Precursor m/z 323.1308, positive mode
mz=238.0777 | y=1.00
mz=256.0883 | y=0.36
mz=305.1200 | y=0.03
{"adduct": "[M+H]+", "candidate_formulas": "C15H24F2OS2 (-0.4 ppm), C18H15FN4O (+1.7 ppm), C18H23FS2 (+3.1 ppm), C10H22N6O2S2 (-3.2 ppm), C16H20FN2O2P (-3.5 ppm); 27 CHNOPSFCl formulas within 5 ppm", "formula": "C18H15FN4O", "precursor_ion": "C18H16FN4O+", "smiles": "O=C(NC1CC1)c1nc(Nc2ccc(F)cc2)c2ccccc2n1", "instrument": "Orbitrap ID-X", "collision_energy": "NCE 45%"}
